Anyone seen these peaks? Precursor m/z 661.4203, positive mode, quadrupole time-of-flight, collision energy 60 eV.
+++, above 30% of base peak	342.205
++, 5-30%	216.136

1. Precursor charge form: [2M+Na]+
2. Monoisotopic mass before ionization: 319.2147
3. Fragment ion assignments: 342.205 C19H29NNaO3+; 216.136 C12H19NNaO+
4. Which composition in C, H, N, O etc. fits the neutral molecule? C19H29NO3
5. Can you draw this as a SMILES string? CCc1ccc(C2CC(C)CCN2C(=O)CC2(O)CCCC2)o1
6. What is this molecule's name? 1-[2-(5-ethylfuran-2-yl)-4-methylpiperidin-1-yl]-2-(1-hydroxycyclopentyl)ethan-1-one
